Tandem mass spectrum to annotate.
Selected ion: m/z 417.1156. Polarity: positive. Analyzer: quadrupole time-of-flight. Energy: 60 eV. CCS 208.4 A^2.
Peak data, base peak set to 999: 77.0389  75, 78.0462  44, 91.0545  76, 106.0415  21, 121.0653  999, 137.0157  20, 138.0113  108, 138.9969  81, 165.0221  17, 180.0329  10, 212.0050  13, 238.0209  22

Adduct [M+H]+ -> M = 417.1156 - 1.0073 = 416.1083 Da
formula_candidates=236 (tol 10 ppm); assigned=C20H21ClN4O2S; error=+2.3 ppm; rdbe=12
Going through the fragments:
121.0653 C8H9O+, loss of C12H13ClN4OS; methoxybenzyl
91.0545 C7H7+, loss of C13H15ClN4O2S; benzyl/tropylium
78.0462 C6H6+, loss of C14H16ClN4O2S
77.0389 C6H5+, loss of C14H17ClN4O2S; phenyl
Each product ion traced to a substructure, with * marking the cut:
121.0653 *Cc1ccc(OC)cc1
91.0545 *Cc1ccc(*)cc1
Note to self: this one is CCn1c(SCC(=O)NCc2ccc(OC)cc2)nnc1-c1ccc(Cl)cc1, C20H21ClN4O2S.
